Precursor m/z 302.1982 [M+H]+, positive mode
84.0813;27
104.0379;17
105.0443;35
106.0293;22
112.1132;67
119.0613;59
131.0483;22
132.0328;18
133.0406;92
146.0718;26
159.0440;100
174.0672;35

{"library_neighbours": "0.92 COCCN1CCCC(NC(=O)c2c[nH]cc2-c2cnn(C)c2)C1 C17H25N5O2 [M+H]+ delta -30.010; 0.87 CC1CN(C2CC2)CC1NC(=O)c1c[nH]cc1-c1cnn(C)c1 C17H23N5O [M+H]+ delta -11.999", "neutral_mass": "301.1903", "candidate_formulas": "C8H25ClFN9 (+1.2 ppm), C13H24FN5O2 (-1.6 ppm), C16H23N5O (+2.2 ppm), C13H27N5OS (-9.0 ppm); 10 CHNOPSFCl formulas within 10 ppm", "formula": "C16H23N5O", "precursor_ion": "C16H24N5O+", "fragments": "174.0672 C9H8N3O+, 159.0440 C8H5N3O+, 146.0718 C8H8N3+, 133.0406 C7H5N2O+, 119.0613 C7H7N2+, 112.1132 C7H14N+, 105.0443 C6H5N2+, 84.0813 C5H10N+", "smiles": "CCN1CCCC(NC(=O)c2c[nH]cc2-c2cnn(C)c2)C1", "instrument": "Bruker timsTOF Pro 2", "collision_energy": "60 eV", "ccs": "196.6"}
